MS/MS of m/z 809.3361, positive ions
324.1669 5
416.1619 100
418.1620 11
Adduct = [2M+Na]+
Formula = C19H27N3O4S
Instrument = Bruker timsTOF Pro 2
Collision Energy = 60 eV
Ccs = 268.1
